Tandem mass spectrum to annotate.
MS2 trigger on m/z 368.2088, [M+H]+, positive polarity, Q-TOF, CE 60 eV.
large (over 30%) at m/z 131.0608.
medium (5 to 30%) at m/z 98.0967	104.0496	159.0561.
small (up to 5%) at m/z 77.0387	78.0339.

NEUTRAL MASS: 367.2008
FRAGMENTS: 159.0561 C9H7N2O+; 131.0608 C8H7N2+; 104.0496 C7H6N+; 98.0967 C6H12N+
FORMULA: C20H25N5O2
RDBE: 11
SMILES: c1(C(C)C)nc(C2CCCCCN2C(=O)Cc2c[nH]c3ncccc23)no1
NAME: 1-{2-[5-(propan-2-yl)-1,2,4-oxadiazol-3-yl]azepan-1-yl}-2-{1H-pyrrolo[2,3-b]pyridin-3-yl}ethan-1-one
